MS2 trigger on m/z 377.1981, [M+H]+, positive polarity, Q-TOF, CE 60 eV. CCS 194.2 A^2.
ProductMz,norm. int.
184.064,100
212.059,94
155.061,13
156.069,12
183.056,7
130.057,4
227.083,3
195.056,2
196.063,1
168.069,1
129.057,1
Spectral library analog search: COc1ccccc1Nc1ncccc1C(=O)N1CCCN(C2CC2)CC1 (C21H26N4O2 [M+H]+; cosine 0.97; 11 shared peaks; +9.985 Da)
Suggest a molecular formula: C22H24N4O2
Which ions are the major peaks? 212.059 C12H8N2O2+, 184.064 C11H8N2O+, 183.056 C11H7N2O+, 156.069 C10H8N2+, 155.061 C10H7N2+
Functional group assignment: amide, methoxy, aniline nitrogen, benzene ring, pyridine, piperidine
Any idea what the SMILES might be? COc1ccccc1Nc1ncccc1C(=O)N1CCC(n2cccc2)CC1
